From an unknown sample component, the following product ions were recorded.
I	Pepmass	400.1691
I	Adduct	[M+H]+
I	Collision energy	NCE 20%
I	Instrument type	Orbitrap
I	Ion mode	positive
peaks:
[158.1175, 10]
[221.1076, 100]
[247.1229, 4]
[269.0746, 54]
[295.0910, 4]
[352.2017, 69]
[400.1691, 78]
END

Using [M+H]+, the arithmetic 400.1691 - 1.0073 gives 399.1618 Da for M.
Formula: C21H25N3O3S, +0.4 ppm, RDBE 11 (one of 55 candidates at 5 ppm).
Which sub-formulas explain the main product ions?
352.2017 C21H26N3O2+, loss of OS
295.0910 C17H15N2OS+, loss of C4H11NO2
269.0746 C15H13N2OS+, loss of C6H13NO2
221.1076 C15H13N2+, loss of C6H13NO3S
158.1175 C8H16NO2+, loss of C13H10N2OS
Product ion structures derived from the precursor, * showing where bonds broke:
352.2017 *c1ccccc1N=C(c1ccccc1*)N1CCN(CCOCCO)CC1
295.0910 *CCN(CC*)C1=Nc2ccccc2[S+]([O-])c2ccccc21
158.1175 *CCN(CC*)CCOCCO
The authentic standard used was Quetiapine Sulfoxide, C21H25N3O3S, SMILES [O-][S+]1c2ccccc2N=C(N2CCN(CCOCCO)CC2)c2ccccc21.
